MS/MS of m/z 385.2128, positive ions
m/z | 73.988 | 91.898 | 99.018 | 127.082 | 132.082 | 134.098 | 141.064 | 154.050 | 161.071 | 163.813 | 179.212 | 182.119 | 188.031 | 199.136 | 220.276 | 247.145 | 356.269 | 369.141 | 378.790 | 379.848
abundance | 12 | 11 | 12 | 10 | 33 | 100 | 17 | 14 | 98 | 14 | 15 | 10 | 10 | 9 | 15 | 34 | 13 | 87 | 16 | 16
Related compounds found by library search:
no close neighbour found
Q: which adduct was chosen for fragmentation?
[M+H]+
Based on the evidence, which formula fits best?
C22H28N2O4
Interpret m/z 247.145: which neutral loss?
C8H10O2
Can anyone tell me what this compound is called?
N-{2-[3-(5-ethylfuran-2-yl)morpholin-4-yl]-2-oxoethyl}-N-(2-phenylethyl)acetamide
Predicted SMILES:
o1c(CC)ccc1C1COCCN1C(=O)CN(CCc1ccccc1)C(C)=O
MS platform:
Bruker timsTOF Pro 2
Collision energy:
stepped 20/40/60 eV
Collision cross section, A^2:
257.9
